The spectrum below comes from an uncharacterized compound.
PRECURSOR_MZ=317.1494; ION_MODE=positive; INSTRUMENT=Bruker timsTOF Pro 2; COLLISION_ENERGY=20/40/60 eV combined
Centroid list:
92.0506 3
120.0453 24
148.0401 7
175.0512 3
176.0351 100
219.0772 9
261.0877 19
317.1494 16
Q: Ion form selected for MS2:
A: [M+H]+
Q: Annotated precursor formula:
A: C17H21N2O4+
Q: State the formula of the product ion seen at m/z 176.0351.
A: C9H6NO3+
Q: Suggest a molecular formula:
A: C17H20N2O4
Q: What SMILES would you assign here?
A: Cn1c(=O)oc2c(C(=O)N3CCOCC3CC3CC3)cccc21
